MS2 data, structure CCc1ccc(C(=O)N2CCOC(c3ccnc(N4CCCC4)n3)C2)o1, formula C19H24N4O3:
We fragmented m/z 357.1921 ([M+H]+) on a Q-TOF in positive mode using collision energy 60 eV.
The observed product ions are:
STRONG [30-100%]: 123.045 [C7H7O2+]
MEDIUM [5-30%]: 108.056 [C5H6N3+]	150.067 [C7H8N3O+]	166.087 [C9H12NO2+]	190.098 [C10H12N3O+]	192.114 [C10H14N3O+]
WEAK [0-5%]: 108.021	122.061 [C7H8NO+]	122.072 [C6H8N3+]	138.067 [C6H8N3O+]
